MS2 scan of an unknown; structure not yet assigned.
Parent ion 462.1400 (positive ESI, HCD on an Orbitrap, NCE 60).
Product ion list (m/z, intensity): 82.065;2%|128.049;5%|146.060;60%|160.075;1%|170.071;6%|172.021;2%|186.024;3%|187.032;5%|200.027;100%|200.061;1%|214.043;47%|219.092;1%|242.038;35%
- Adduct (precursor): [M+H]+
- What's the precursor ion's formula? C24H21FN5O2S+
- Interpret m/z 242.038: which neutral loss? C12H13FN2O
- Neutral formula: C24H20FN5O2S
- How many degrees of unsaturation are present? 17
- Structural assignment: O=C(CSc1nnc2ccc3ccccc3n12)N1CCC(c2noc3ccc(F)cc23)CC1
